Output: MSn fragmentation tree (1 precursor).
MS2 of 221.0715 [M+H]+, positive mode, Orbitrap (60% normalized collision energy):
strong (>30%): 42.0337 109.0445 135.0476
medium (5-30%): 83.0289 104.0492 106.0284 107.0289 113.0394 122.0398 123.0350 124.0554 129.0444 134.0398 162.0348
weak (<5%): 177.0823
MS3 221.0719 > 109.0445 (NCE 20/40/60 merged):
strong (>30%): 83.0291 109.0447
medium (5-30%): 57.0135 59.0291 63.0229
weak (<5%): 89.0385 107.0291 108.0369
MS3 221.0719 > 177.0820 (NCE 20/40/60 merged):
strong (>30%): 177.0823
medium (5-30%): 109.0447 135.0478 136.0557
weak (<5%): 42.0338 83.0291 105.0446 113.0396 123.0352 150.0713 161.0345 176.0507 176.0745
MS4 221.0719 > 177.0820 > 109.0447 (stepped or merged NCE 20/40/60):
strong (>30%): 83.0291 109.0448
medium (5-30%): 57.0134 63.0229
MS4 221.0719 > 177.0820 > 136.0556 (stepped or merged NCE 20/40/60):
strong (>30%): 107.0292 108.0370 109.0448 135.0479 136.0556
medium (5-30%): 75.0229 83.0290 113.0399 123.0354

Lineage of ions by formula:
C11H10FN2O2+ -(CO2)-> C10H10FN2+ -(C2H3N)-> C8H7FN+
1. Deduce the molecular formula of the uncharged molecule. C11H9FN2O2
2. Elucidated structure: Cc1nn(-c2ccc(F)cc2)cc1C(=O)O
